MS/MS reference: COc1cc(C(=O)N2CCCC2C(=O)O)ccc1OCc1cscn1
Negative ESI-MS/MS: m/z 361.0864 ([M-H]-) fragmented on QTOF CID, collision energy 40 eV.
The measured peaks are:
masses <- c(107.013, 114.056, 122.037, 136.016, 136.053, 150.032, 160.077, 175.064, 176.071, 190.087, 202.088, 203.059, 204.067, 205.020, 205.074, 218.082, 220.097, 264.088)
heights <- c(21, 17, 100, 3, 7, 69, 50, 5, 7, 14, 6, 54, 41, 5, 85, 68, 40, 5)
CCS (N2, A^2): 176.8
